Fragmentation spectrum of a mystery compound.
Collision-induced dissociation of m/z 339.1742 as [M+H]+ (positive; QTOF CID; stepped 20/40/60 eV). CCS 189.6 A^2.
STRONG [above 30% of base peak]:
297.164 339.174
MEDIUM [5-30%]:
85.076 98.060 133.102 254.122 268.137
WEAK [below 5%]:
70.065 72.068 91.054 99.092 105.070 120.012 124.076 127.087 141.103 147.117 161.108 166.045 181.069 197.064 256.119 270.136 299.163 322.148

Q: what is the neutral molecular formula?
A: C17H26N2O3S
Q: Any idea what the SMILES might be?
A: CC(C)(C)c1ccc(S(=O)(=O)CCN2CCNC(=O)CC2)cc1
